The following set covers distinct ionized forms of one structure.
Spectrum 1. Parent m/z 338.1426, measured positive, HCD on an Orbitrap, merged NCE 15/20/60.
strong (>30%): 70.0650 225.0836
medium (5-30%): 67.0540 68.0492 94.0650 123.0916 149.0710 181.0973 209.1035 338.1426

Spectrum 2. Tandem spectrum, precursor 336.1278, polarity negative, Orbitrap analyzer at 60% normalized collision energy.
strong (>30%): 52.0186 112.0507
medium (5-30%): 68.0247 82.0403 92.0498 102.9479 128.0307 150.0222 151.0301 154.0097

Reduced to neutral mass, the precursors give 337.1353 from 338.1426 as [M+H]+; 337.1351 from 336.1278 as [M-H]-.
formula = C15H17F2N5O2
fragments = from the [M+H]+ precursor, 225.0836 C11H11F2N2O+; 209.1035 C9H13N4O2+; 149.0710 C8H9N2O+; 70.0650 C4H8N+; 68.0492 C4H6N+
smiles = c1ccc(F)c(NC(=O)N2CCC(n3cc(COC)nn3)C2)c1F
